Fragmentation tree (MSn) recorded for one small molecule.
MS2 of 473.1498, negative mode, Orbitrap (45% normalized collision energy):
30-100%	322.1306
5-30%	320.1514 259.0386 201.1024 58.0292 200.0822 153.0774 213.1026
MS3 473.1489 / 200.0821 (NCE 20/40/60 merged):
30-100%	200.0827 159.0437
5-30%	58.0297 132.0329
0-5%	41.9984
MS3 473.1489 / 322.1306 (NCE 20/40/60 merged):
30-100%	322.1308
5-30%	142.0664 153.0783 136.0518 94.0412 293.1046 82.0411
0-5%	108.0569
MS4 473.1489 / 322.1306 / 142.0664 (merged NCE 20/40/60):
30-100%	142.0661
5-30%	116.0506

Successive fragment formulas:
C25H22ClN6O2-, minus C8H6ClN gives C17H16N5O2-, minus C7H8N4O2 gives C10H8N-
{"adduct": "[M-H]-", "formula": "C25H23ClN6O2", "smiles": "c1cccc2[nH]cc(CCNC(=O)CCCc3nnc4c(=O)n(-c5ccc(Cl)cc5)ccn34)c12", "name": "4-[7-(4-CHLOROPHENYL)-8-OXO-7H,8H-[1,2,4]TRIAZOLO[4,3-A]PYRAZIN-3-YL]-N-[2-(1H-INDOL-3-YL)ETHYL]BUTANAMIDE"}
